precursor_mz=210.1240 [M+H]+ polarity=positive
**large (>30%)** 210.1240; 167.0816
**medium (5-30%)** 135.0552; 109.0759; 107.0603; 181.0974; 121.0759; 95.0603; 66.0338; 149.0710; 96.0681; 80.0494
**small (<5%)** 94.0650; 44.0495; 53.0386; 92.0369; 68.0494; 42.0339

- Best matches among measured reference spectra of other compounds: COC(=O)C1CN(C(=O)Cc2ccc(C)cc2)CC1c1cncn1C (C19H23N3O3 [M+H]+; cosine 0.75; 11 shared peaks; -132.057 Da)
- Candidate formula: C10H15N3O2
- Identify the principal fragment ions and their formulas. 181.0974 C9H13N2O2+, 167.0816 C8H11N2O2+, 135.0552 C7H7N2O+, 121.0759 C7H9N2+, 109.0759 C6H9N2+, 107.0603 C6H7N2+, 95.0603 C5H7N2+, 66.0338 C4H4N+
- Substructure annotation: ester, methoxy, secondary amine, pyrrolidine, imidazole
- Give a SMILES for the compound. COC(=O)C1CNCC1c1cncn1C
- Instrument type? Orbitrap ID-X, MSn scans merged into one pseudo-MS2
- Which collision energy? NCE 20/40/45/60 merged
